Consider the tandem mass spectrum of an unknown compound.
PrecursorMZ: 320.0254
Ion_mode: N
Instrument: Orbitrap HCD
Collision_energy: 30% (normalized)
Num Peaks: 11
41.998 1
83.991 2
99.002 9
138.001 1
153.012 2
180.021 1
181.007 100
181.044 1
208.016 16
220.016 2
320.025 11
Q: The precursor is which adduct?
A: [M-H]-
Q: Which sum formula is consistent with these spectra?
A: C14H12ClN3O2S
Q: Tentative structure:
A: O=C(Nc1nccs1)C1CC(=O)N(c2cccc(Cl)c2)C1
